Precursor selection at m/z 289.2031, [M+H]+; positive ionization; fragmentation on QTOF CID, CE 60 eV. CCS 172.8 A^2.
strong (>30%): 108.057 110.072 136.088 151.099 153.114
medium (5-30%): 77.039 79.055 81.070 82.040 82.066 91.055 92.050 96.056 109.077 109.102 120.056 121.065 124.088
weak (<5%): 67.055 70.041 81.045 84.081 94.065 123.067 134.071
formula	C16H24N4O
groups	amide, piperidine
smiles	O=C(C1CCC2CC2CC1)N1CCC(c2nnc[nH]2)CC1
name	1-[(1R,7S)-bicyclo[5.1.0]octane-4-carbonyl]-4-(4H-1,2,4-triazol-3-yl)piperidine
